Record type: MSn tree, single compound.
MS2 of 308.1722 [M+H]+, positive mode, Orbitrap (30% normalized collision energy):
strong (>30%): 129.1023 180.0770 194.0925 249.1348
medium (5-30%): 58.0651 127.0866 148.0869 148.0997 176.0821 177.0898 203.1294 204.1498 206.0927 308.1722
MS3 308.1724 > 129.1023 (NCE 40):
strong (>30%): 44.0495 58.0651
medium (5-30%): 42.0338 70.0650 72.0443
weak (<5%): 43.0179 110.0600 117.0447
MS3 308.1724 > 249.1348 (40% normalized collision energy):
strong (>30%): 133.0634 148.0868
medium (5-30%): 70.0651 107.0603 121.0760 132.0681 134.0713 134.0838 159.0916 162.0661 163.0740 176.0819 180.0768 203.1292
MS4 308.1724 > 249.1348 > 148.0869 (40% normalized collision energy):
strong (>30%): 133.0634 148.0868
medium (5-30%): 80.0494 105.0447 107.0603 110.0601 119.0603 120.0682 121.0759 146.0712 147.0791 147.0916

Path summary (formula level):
C14H22N5O3+ -(C8H9N3O2)-> C6H13N2O+
C14H22N5O3+ -(C2H5NO)-> C12H17N4O2+ -(C4H7NO2)-> C8H10N3+
formula	C14H21N5O3
smiles	CNC(=O)CN1CCCN(c2nccc(C)c2[N+](=O)[O-])CC1
